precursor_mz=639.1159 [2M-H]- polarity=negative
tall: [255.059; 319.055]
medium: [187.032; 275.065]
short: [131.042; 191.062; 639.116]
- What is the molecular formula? C12H11F3N2O5
- Structure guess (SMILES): O=C(O)c1ccc(C(=O)NC2CCN(CC(F)(F)F)C2=O)o1
- Which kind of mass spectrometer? Bruker timsTOF Pro 2
- Which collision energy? stepped 20/40/60 eV
- CCS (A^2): 248.2
